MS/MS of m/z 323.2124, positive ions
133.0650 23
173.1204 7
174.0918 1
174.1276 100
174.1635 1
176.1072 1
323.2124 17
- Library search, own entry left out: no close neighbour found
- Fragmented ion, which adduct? [M+H]+
- Formula: C21H26N2O
- Interpreted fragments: 174.1276 C12H16N+, 173.1204 C12H15N+, 133.0650 C9H9O+
- Structure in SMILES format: Cc1cc(C(=O)NCCc2ccc3c(c2)CCCN3C)ccc1C
- MS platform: Orbitrap ID-X
- Collision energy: NCE 20
